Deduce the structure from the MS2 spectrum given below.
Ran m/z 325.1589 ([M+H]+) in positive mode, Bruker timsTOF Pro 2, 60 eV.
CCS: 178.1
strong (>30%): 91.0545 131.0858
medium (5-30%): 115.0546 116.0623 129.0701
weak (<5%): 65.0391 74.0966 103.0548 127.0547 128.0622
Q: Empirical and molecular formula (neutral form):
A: C16H24N2O3S
Q: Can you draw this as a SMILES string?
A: C(C)N(CC)S(=O)(=O)CC(=O)NC1CCc2ccccc2C1
Q: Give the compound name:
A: 2-(diethylsulfamoyl)-N-(1,2,3,4-tetrahydronaphthalen-2-yl)acetamide
